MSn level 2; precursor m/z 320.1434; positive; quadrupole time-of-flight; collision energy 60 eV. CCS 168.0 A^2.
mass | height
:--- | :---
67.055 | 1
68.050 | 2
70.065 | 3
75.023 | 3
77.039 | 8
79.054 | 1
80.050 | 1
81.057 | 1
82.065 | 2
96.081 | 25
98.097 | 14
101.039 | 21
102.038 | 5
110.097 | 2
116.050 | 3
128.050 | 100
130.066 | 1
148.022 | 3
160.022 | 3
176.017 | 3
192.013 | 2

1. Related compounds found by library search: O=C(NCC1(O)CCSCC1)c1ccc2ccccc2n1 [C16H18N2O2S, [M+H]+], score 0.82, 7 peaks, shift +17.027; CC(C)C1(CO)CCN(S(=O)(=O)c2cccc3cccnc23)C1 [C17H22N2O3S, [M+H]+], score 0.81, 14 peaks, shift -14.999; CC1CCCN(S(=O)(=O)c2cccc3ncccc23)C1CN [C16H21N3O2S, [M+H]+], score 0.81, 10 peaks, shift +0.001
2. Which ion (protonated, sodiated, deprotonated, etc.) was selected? [M+H]+
3. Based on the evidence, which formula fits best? C16H21N3O2S
4. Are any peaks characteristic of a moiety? 77.039 = phenyl
5. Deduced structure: CC1CCCN(S(=O)(=O)c2cccc3cccnc23)C1CN
